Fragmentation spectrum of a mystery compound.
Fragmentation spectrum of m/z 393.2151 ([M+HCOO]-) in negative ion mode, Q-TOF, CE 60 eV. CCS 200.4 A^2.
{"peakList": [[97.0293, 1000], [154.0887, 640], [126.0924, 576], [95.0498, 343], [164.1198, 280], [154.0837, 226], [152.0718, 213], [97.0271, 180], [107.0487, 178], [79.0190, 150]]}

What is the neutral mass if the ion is [M+HCOO]-? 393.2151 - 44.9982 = 348.2169 Da.
Of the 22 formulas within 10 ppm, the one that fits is C18H28N4O3 (+2.2 ppm, RDBE 7).
Assigned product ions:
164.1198 C9H14N3-, loss of C10H15NO5
154.0887 C8H12NO2-, loss of C11H17N3O3
152.0718 C8H10NO2-, loss of C11H19N3O3
126.0924 C7H12NO-, loss of C12H17N3O4
107.0487 C7H7O-, loss of C12H22N4O4
97.0293 C5H5O2-, loss of C14H24N4O3
95.0498 C6H7O-, loss of C13H22N4O4
Observed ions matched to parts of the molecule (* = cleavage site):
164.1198 *Nc1cn(C)nc1C1CCCC1
154.0887 *NCC1CC2CC1C(O)C2O
97.0293 *C1CC(*)C(O)C1O
Assigned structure Cn1cc(NC(=O)NCC2CC3CC2C(O)C3O)c(C2CCCC2)n1; molecular formula C18H28N4O3.
